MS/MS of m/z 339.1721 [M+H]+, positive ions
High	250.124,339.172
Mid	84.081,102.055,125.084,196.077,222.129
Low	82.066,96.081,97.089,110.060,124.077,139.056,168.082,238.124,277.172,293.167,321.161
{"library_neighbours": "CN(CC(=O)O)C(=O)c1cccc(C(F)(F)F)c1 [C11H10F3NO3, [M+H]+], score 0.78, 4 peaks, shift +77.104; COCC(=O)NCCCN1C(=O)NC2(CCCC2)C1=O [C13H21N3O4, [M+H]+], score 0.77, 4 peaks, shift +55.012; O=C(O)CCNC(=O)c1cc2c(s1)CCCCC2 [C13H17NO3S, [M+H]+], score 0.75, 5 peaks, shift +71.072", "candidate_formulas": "C14H24F2N2O5 (-1.5 ppm), C17H23FN2O4 (+1.9 ppm), C13H28ClN4O2P (+2.9 ppm), C15H23ClN6O (+7.8 ppm), C15H31ClN2S2 (+9.2 ppm); 44 CHNOPSFCl formulas within 10 ppm", "formula": "C17H23FN2O4", "smiles": "Cc1ccc(F)c(OCC(=O)N2CCC(N(C)CC(=O)O)CC2)c1", "instrument": "Bruker timsTOF Pro 2", "collision_energy": "20 eV", "ccs": "178.8"}
